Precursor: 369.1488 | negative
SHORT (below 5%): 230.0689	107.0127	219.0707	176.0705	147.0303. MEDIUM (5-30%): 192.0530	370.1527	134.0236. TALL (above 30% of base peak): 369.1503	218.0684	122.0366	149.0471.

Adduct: [M-H]-
What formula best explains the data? C18H19FN6O2
Key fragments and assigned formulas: 230.0689 C10H8N5O2-; 218.0684 C9H8N5O2-; 192.0530 C7H6N5O2-; 149.0471 C6H5N4O-
Structure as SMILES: CN1CCC(NC(=O)c2nn(C)c3c(=O)[nH]cnc23)C1c1ccc(F)cc1
MS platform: Bruker timsTOF Pro 2
Energy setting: 40 eV
Collision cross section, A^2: 192.4
